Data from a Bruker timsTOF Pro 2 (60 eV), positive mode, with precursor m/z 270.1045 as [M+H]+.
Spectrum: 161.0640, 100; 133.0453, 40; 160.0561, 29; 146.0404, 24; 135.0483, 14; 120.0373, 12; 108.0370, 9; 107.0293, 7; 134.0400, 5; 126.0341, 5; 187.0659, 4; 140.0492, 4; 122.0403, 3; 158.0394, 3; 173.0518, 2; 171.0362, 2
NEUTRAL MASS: 269.0964
PRECURSOR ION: C15H13FN3O+
FRAGMENTS: 161.0640 C10H8FN+, 160.0561 C10H7FN+, 146.0404 C9H5FN+
FORMULA: C15H12FN3O
RDBE: 11
GROUPS: benzene ring; pyridine; aryl fluoride
NAME: 4-(3-cyclopropyl-1,2,4-oxadiazol-5-yl)-7-fluoro-2-methylquinoline
SMILES: Cc1cc(-c2nc(C3CC3)no2)c2ccc(F)cc2n1
